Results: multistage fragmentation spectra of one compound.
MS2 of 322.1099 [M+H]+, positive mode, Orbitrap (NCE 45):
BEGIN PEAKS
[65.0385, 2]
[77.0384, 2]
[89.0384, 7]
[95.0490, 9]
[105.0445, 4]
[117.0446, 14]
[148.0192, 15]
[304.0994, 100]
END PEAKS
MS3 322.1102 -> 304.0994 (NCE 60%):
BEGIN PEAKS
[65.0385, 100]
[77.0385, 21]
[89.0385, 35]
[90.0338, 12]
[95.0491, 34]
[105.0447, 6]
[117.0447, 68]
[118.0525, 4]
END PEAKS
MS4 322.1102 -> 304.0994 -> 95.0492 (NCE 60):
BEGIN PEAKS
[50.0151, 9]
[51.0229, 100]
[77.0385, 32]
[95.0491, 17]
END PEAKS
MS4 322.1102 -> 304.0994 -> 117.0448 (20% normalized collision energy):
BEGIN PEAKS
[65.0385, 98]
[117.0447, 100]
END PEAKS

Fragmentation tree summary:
C17H13FN5O+ -(H2O)-> C17H11FN5+ -(C10H6FN3)-> C7H5N2+
1. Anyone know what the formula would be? C17H12FN5O
2. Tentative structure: Cc1nc(NC(=O)c2ccc(C#N)cc2F)nn1-c1ccccc1
